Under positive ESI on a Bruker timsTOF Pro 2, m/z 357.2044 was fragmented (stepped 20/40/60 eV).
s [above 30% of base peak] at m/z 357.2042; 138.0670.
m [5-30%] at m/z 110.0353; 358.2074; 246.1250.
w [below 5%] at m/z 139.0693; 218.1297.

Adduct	[M+H]+
Formula	C18H24N6O2
Smiles	n1(CC)nc(C)c(C(=O)N2CC3CCCC3(c3nnc(C4CC4)o3)C2)n1
